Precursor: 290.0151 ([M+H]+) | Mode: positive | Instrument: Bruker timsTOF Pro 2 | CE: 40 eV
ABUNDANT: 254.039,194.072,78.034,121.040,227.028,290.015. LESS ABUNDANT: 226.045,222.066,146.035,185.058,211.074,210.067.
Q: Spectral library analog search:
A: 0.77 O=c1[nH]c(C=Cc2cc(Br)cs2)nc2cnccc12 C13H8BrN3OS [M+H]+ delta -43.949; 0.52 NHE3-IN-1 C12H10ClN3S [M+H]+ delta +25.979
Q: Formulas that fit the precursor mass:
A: C13H8ClN3OS (+0.6 ppm), C8H2F3N5O4 (+6.7 ppm), C6H10F2N3O4PS (-6.7 ppm); 49 CHNOPSFCl formulas within 10 ppm
Q: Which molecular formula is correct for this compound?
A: C13H8ClN3OS
Q: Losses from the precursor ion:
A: ClH (hydrogen chloride) to 254.039
Q: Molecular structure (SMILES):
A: n1c(C=Cc2ccc(Cl)s2)[nH]c(=O)c2ccncc12
